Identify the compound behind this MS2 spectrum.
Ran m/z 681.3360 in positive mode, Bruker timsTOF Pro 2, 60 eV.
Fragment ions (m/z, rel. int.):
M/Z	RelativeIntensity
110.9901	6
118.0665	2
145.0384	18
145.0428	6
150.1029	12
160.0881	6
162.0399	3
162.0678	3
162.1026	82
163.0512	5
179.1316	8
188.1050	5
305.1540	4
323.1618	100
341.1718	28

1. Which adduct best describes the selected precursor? [2M+H]+
2. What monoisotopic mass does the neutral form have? 340.1648
3. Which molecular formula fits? C17H20N6O2
4. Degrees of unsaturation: 11
5. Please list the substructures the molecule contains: amide; alcohol; pyridine; imidazole
6. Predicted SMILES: Cn1cnnc1C1CC(O)C(CNC(=O)c2cn3ccccc3n2)C1
